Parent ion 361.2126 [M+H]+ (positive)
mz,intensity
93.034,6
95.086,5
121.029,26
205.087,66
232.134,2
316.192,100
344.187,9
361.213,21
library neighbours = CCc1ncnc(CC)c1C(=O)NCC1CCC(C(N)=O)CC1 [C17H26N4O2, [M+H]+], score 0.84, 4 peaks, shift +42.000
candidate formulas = C20H28N2O4 (+1.2 ppm), C21H29FN2S (+4.9 ppm), C12H29FN4O7 (+9.2 ppm); 40 CHNOPSFCl formulas within 10 ppm
formula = C20H28N2O4
fragments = 344.187 C20H26NO4+, 316.192 C19H26NO3+, 205.087 C12H13O3+, 121.029 C7H5O2+, 95.086 C7H11+, 93.034 C6H5O+
groups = amide, benzene ring
smiles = NC(=O)C1CCC(CNC(=O)c2cccc(OCC3CCCO3)c2)CC1
instrument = Bruker timsTOF Pro 2
collision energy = stepped 20/40/60 eV
ccs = 194.4
